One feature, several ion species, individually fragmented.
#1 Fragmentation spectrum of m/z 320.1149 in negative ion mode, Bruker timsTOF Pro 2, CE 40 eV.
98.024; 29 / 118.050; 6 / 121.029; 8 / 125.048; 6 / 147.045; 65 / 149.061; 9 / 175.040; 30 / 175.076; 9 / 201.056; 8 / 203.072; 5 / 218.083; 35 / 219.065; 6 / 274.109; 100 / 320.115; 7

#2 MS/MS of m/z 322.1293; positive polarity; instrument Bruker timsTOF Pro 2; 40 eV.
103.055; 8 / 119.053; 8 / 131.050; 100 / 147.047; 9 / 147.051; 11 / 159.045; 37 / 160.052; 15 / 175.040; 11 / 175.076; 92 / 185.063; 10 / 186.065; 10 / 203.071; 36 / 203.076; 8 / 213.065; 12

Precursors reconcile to 321.1222 from 320.1149 as [M-H]-; 321.1220 from 322.1293 as [M+H]+.
1. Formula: C16H19NO6
2. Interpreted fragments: from the [M+H]+ precursor, 203.071 C12H11O3+, 175.076 C11H11O2+, 160.052 C10H8O2+, 159.045 C10H7O2+, 131.050 C9H7O+
3. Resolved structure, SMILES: CC(O)(CNC(=O)C1CC1c1ccc2c(c1)OCCO2)C(=O)O
4. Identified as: 3-{[2-(2,3-dihydro-1,4-benzodioxin-6-yl)cyclopropyl]formamido}-2-hydroxy-2-methylpropanoic acid
